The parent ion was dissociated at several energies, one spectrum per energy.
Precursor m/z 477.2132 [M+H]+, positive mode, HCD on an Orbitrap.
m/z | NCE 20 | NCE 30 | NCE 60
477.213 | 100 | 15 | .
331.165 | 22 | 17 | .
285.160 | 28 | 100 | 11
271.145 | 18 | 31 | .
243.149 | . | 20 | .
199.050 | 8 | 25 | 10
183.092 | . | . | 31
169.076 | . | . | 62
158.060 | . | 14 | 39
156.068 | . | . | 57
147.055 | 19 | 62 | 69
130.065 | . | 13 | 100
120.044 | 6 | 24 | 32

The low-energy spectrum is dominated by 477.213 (C26H29N4O5+), the high-energy spectrum by 130.065 (C9H8N+).
What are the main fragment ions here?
331.165 C18H23N2O4+, 285.160 C17H21N2O2+, 271.145 C16H19N2O2+, 243.149 C15H19N2O+, 199.050 C11H7N2O2+, 183.092 C12H11N2+, 169.076 C11H9N2+, 158.060 C10H8NO+
Formula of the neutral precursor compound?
C26H28N4O5
Classification:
Amino acids, peptides, and analogues
Molecular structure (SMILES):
COC(=O)C(CC1(O)c2ccccc2N2C(=O)C(CC(C)C)NC21)n1cnc2ccccc2c1=O
